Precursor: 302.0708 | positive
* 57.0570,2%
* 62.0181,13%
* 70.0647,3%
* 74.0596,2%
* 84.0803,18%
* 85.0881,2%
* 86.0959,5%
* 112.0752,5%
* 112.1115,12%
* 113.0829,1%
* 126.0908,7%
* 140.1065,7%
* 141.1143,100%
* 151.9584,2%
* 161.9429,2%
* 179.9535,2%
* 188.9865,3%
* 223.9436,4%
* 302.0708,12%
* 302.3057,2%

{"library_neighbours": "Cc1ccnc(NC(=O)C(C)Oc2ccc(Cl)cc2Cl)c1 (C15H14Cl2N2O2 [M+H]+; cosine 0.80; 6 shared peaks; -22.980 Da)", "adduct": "[M+H]+", "formula": "C14H17Cl2NO2", "instrument": "Orbitrap ID-X", "collision_energy": "NCE 30"}
